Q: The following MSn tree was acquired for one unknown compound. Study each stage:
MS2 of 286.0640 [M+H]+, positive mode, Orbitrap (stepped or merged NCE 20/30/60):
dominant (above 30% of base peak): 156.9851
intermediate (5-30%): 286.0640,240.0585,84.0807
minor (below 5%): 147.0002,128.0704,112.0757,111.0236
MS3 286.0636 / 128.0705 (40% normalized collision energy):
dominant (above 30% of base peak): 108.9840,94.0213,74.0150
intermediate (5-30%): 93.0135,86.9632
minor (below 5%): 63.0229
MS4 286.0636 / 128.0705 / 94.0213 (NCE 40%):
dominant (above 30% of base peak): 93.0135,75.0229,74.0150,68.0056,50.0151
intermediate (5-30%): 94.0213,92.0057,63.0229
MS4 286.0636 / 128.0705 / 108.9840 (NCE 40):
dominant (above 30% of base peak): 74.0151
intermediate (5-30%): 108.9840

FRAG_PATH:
C13H14ClFNO3+, minus C7H4ClFO gives C6H10NO2+
What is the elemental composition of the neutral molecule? C13H13ClFNO3
Propose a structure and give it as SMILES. CC1(C(=O)O)CCN(C(=O)c2ccc(Cl)cc2F)C1
